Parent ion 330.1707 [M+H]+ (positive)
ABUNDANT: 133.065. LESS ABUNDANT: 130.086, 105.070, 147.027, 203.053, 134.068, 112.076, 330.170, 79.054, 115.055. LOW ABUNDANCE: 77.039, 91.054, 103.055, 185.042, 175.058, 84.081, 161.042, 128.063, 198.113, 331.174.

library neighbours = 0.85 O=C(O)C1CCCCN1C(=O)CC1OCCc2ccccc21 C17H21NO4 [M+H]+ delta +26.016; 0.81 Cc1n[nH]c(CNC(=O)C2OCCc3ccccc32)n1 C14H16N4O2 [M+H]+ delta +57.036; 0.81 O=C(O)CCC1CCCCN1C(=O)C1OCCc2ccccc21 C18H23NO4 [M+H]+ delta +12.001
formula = C19H23NO4
precursor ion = C19H24NO4+
fragments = 133.065 C9H9O+; 130.086 C6H12NO2+; 115.055 C9H7+; 112.076 C6H10NO+; 105.070 C8H9+; 91.054 C7H7+; 79.054 C6H7+; 77.039 C6H5+
smiles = O=C(O)C1CC2CCCCC2N1C(=O)C1OCCc2ccccc21
instrument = Bruker timsTOF Pro 2
collision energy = stepped 20/40/60 eV
ccs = 174.8
